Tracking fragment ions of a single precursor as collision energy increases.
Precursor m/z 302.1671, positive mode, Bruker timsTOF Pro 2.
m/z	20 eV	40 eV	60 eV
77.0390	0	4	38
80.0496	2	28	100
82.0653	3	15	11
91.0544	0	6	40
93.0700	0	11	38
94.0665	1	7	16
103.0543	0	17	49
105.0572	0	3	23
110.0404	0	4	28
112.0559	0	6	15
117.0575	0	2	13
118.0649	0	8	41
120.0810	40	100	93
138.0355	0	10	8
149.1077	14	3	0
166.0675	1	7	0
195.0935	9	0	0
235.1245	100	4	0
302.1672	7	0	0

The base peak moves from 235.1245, C13H16FN2O+, at the lowest energy to 80.0496, C5H6N+, at the highest.
adduct	[M+H]+
formula	C17H20FN3O
smiles	C(CN1CCCC1c1ccc[nH]1)C(=O)Nc1ccccc1F
